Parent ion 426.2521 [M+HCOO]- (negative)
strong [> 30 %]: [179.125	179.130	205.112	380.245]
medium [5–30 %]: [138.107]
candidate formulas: C22H31N5O (+2.7 ppm), C18H36FNO6 (+3.2 ppm), C17H37FN3O3P (-4.6 ppm); 24 CHNOPSFCl formulas within 10 ppm
formula: C22H31N5O
precursor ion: C23H32N5O3-
fragments: 380.245 C22H30N5O-, 179.130 C9H15N4-
smiles: CC(C)c1nc2n(n1)CC(NC(=O)N1CCc3ccccc3C(C)(C)C1)CC2
instrument: Bruker timsTOF Pro 2
collision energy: 40 eV
ccs: 215.5
